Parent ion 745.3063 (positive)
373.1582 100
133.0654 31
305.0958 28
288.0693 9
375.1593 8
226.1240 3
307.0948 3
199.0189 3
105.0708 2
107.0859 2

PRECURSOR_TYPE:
[2M+H]+
Elemental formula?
C20H24N2O3S
Best-matching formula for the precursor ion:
C40H49N4O6S2+
Molecular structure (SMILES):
Cc1ccc(C)cc1C(=O)Nc1ccc(S(=O)(=O)NC2CCCC2)cc1
MS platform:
Bruker timsTOF Pro 2
CE:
20/40/60 eV combined
CCS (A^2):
275.7
